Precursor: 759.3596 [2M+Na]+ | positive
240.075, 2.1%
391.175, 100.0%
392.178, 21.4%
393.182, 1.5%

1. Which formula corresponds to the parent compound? C20H24N4O3
2. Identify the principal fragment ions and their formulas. 391.175 C20H24N4NaO3+
3. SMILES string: C(=O)(Cc1nnn(-c2ccccc2)c1C)N1C(C(=O)O)CC2CCCCC21
4. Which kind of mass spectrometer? Bruker timsTOF Pro 2
5. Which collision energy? 40 eV
6. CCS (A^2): 270.3
